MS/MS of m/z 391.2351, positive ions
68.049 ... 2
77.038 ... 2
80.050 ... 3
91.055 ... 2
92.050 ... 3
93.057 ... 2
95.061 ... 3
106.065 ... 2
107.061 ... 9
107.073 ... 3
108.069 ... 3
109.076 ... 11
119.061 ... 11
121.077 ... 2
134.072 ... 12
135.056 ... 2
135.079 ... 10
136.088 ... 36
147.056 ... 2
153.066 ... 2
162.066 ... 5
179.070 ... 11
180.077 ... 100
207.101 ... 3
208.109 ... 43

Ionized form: [M+H]+
Formula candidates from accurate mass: C17H31FN4O5 (-0.1 ppm), C20H30N4O4 (+2.9 ppm), C17H34ClF3N2O2 (+4.4 ppm), C14H31N8O3P (+5.5 ppm), C15H30F4N4O3 (+6.2 ppm); 49 CHNOPSFCl formulas within 10 ppm
Give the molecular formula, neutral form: C20H30N4O4
Main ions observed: 208.109 C10H14N3O2+; 180.077 C8H10N3O2+; 136.088 C7H10N3+; 134.072 C7H8N3+; 109.076 C6H9N2+
Structure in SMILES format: C1CCCCCCC1NC(=O)Cn1nc2c(cc1=O)CN(C(=O)OCC)CC2
Instrument: Bruker timsTOF Pro 2
Collision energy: 60 eV
Collision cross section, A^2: 207.7
